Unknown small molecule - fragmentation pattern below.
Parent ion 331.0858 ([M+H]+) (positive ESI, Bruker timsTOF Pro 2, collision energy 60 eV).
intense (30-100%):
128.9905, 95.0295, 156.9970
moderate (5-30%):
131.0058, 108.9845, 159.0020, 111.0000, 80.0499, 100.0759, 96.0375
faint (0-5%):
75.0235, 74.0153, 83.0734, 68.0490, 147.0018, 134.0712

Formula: C14H16ClFN2O4
Smiles: COC1CC(C(N)=O)N(C(=O)COc2ccc(F)c(Cl)c2)C1
Name: (2S,4S)-1-[2-(3-chloro-4-fluorophenoxy)acetyl]-4-methoxypyrrolidine-2-carboxamide
